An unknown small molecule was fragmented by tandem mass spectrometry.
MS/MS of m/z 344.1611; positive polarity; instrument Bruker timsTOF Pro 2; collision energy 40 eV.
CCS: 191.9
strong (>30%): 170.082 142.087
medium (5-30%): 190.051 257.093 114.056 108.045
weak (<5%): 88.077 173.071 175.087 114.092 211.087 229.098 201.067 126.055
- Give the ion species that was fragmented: [M+H]+
- What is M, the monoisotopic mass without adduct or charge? 343.1532
- Give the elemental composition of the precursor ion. C18H22N3O4+
- Annotated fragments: 257.093 C14H13N2O3+; 170.082 C8H12NO3+; 142.087 C7H12NO2+; 114.056 C5H8NO2+; 108.045 C6H6NO+
- Peak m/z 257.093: C14H13N2O3+
- What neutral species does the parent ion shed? C4H9NO (morpholine) to 257.093
- Neutral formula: C18H21N3O4
- Number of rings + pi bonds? 10
- What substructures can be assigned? amide, benzene ring, morpholine
- What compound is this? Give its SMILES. O=C(CCC(=O)N1CCOCC1)Nc1ccc2oc(C3CC3)nc2c1
